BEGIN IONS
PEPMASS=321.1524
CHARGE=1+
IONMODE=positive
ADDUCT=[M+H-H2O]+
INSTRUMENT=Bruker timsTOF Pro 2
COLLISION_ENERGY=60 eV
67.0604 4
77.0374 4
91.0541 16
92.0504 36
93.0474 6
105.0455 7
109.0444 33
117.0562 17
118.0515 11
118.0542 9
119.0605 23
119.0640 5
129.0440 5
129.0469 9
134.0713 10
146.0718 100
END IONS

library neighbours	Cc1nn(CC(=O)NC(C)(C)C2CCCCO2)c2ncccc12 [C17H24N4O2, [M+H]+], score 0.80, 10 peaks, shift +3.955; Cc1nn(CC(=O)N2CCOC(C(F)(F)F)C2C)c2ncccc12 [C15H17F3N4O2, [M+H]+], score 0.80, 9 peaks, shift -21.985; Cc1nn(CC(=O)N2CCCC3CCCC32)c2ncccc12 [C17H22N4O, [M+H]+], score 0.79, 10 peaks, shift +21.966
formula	C16H20F2N4O2
fragments	146.0718 C8H8N3+; 134.0713 C7H8N3+; 129.0440 C8H5N2+; 109.0444 C7H6F+
smiles	Cc1nn(CC(=O)NCC2(O)CCC(F)(F)CC2)c2ncccc12
name	N-[(4,4-difluoro-1-hydroxycyclohexyl)methyl]-2-{3-methyl-1H-pyrazolo[3,4-b]pyridin-1-yl}acetamide
